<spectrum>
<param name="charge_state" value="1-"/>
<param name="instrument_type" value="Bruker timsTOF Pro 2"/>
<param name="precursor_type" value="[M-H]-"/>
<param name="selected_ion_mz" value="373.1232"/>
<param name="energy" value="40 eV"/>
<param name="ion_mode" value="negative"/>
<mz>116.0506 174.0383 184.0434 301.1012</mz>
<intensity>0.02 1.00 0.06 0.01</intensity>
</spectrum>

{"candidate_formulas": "C19H22N2O4S (+1.2 ppm), C15H22N2O9 (-5.5 ppm), C19H23ClN4S (-7.3 ppm); 115 CHNOPSFCl formulas within 10 ppm", "formula": "C19H22N2O4S", "fragments": "174.0383 C10H8NS-", "name": "3-{1-[2-(2-methylphenyl)-1,3-thiazol-4-yl]-N-[(oxolan-2-yl)methyl]formamido}propanoic acid", "smiles": "Cc1ccccc1-c1nc(C(=O)N(CCC(=O)O)CC2CCCO2)cs1"}
